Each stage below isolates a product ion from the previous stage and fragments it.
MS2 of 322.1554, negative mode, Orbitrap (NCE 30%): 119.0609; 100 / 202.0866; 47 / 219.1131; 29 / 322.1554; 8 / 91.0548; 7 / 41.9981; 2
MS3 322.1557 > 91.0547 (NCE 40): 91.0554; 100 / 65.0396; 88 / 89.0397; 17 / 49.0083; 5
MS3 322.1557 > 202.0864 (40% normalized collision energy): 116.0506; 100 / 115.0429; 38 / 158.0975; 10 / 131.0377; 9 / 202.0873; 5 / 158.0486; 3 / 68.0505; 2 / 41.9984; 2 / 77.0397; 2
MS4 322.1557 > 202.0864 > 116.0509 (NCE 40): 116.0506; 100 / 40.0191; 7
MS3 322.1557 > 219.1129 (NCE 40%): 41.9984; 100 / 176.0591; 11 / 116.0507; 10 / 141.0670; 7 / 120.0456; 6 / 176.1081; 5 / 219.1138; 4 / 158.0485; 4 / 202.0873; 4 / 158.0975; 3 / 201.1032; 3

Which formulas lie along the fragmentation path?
C19H20N3O2- -(C7H8N2)-> C12H12NO2- -(C4H6O2)-> C8H6N-
C19H20N3O2- -(C7H5N)-> C12H15N2O2-
{"adduct": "[M-H]-", "formula": "C19H21N3O2", "smiles": "CC(C)C(NC(=O)c1ccccc1)C(=O)NN=Cc1ccccc1"}
